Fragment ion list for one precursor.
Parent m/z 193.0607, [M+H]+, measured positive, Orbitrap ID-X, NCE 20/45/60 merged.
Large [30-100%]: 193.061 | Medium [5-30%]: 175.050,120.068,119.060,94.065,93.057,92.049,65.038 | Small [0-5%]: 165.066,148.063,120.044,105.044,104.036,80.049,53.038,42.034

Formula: C9H8N2O3
Groups: carboxylic acid; furan; pyrazole
Smiles: c1(-c2ccc(C(=O)O)o2)cnn(C)c1
